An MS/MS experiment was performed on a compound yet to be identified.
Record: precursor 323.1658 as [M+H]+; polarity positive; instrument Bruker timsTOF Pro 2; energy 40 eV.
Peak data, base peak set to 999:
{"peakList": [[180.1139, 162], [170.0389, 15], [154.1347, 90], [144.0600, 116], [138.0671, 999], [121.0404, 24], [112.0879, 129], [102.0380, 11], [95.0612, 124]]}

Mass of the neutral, [M+H]+ basis: 323.1658 - 1.0073 = 322.1585 Da
Elemental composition C14H22N6OS (+2.9 ppm, RDBE 7), picked from 36 formulas within 10 ppm.
How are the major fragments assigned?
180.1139 C9H14N3O+, loss of C5H9N3S
144.0600 C5H10N3S+, loss of C9H13N3O
138.0671 C6H8N3O+, loss of C8H15N3S
112.0879 C5H10N3+, loss of C9H13N3OS
95.0612 C5H7N2+, loss of C9H16N4OS
Substructures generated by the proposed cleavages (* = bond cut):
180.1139 *C(=O)Nc1c(C)nn(C(C)C)c1C
144.0600 *Nc1nnc(C(C)C)s1
138.0671 *C(=O)Nc1c(C)nn(*)c1C
112.0879 *Nc1c(C)nn(*)c1C
All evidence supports C14H22N6OS with the connectivity Cc1nn(C(C)C)c(C)c1NC(=O)Nc1nnc(C(C)C)s1.
